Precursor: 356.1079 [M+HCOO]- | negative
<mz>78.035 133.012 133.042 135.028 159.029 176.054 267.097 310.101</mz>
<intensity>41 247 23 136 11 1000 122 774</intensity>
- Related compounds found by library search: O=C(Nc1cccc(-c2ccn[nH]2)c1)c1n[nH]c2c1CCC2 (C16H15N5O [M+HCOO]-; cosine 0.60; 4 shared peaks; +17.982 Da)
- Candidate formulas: C12H20F2NO4P (-0.3 ppm), C17H17N3OS (+1.5 ppm), C16H19ClFNO2 (+2.8 ppm), C14H15F6N (-3.8 ppm), C9H13F4N7O (-6.7 ppm); 40 CHNOPSFCl formulas within 10 ppm
- What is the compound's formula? C17H17N3OS
- Main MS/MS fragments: 310.101 C17H16N3OS-; 176.054 C10H10NS-; 135.028 C8H7S-; 133.012 C8H5S-; 78.035 C5H4N-
- Key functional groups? urea; benzene ring; pyridine; thiophene
- SMILES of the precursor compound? CC(NC(=O)NCc1ccncc1)c1csc2ccccc12
- MS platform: Bruker timsTOF Pro 2
- CE: stepped 20/40/60 eV
- CCS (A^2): 188.2
